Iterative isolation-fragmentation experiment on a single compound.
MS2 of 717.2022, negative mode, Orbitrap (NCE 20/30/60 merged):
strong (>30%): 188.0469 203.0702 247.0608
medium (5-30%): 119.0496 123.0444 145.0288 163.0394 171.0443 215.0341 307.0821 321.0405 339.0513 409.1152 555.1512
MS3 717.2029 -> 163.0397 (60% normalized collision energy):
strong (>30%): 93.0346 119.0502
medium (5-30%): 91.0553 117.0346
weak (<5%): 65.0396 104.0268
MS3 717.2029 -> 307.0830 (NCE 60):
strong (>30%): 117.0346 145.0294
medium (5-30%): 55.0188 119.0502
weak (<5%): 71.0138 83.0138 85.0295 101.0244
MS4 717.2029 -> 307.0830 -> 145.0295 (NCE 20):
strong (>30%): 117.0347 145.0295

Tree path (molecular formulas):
C34H37O17- -(C25H30O14)-> C9H7O3-
C34H37O17- -(C19H22O10)-> C15H15O7- -(C6H10O5)-> C9H5O2-
Give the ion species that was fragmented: [M-H]-. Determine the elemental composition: C34H38O17. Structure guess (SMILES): COc1cc(-c2c(C)cc(OC3OC(CO)C(O)C(O)C3O)cc2OC2OC(CO)C(O)C(O)C2OC(=O)C=Cc2ccc(O)cc2)oc(=O)c1. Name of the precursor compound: Aloenin B. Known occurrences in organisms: Aloe vera, Aloe ferox and others.
